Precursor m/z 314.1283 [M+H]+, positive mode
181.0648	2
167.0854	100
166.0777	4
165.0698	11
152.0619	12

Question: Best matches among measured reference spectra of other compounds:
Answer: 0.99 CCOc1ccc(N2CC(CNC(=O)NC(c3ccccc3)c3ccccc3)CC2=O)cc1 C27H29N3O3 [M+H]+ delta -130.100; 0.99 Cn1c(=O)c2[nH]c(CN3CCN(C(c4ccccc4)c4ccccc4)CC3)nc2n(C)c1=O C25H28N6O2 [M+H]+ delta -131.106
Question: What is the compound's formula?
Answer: C20H15N3O
Question: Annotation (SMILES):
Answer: c1ccc(-c2ccc(C(=O)Cn3nnc4ccccc43)cc2)cc1
Question: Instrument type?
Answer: Orbitrap ID-X
Question: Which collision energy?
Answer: 60% (normalized)
